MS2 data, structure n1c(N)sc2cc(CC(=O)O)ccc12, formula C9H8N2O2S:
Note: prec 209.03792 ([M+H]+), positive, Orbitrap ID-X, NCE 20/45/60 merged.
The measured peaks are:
98.02751 3
103.04148 2
105.05716 2
131.04818 4
136.02155 14 C7H6NS+
137.02941 3
146.00590 6 C8H4NS+
147.01371 7 C8H5NS+
163.03256 29 C8H7N2S+
164.04038 42 C8H8N2S+
191.02749 3 C9H7N2OS+
209.03813 100 C9H9N2O2S+
